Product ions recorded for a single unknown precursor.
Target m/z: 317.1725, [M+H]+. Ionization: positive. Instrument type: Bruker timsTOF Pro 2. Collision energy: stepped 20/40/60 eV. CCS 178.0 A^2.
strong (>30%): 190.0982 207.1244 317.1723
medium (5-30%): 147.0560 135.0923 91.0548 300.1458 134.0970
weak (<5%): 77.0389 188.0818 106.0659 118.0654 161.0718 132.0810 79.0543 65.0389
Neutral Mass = 316.1648
Precursor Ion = C15H21N6O2+
Fragments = 300.1458 C15H18N5O2+, 207.1244 C10H15N4O+, 190.0982 C10H12N3O+, 147.0560 C8H7N2O+, 135.0923 C8H11N2+, 77.0389 C6H5+
Neutral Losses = H3N (ammonia) to 300.1458
Formula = C15H20N6O2
Rdbe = 9
Groups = amide; tertiary amine; piperidine; pyrazole
Smiles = NC(=O)c1cc(C2CCCN(Cc3noc(C4CC4)n3)C2)n[nH]1
